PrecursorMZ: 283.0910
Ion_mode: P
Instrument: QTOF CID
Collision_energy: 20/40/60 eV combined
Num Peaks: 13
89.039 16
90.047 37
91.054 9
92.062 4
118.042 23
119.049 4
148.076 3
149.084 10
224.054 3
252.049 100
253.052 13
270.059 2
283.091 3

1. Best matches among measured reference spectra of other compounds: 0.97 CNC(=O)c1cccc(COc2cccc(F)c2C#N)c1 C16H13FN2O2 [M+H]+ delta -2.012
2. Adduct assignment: [M+H]+
3. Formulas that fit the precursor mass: C13H15FN2O2S (-0.4 ppm), C16H14N2OS (+3.7 ppm), C9H11FN8S (+9.2 ppm); 36 CHNOPSFCl formulas within 10 ppm
4. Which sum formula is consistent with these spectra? C16H14N2OS
5. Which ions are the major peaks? 252.049 C15H10NOS+, 149.084 C9H11NO+, 118.042 C8H6O+, 90.047 C7H6+, 89.039 C7H5+
6. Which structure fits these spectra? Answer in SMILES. CNC(=O)c1cccc(CSc2cccc(C#N)c2)c1
